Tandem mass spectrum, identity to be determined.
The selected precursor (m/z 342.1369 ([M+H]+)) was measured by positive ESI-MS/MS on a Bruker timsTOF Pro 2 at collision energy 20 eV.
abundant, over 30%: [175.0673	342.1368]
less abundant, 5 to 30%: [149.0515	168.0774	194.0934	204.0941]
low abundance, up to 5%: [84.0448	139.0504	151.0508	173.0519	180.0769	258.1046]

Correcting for [M+H]+, the parent compound comes out at 342.1369 - 1.0073 = 341.1296 Da.
formula_candidates=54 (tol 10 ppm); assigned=C17H16FN5O2; error=+2.4 ppm; rdbe=12
Observed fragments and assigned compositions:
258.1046 C14H13FN3O+, loss of C3H4N2O
204.0941 C11H11FN3+, loss of C6H6N2O2
194.0934 C9H12N3O2+, loss of C8H5FN2
175.0673 C10H8FN2+, loss of C7H9N3O2
168.0774 C7H10N3O2+, loss of C10H7FN2
149.0515 C8H6FN2+, loss of C9H11N3O2
Answer: C17H16FN5O2, Cc1noc(C2CC(=O)N(C3CN(c4cccc(F)c4C#N)C3)C2)n1
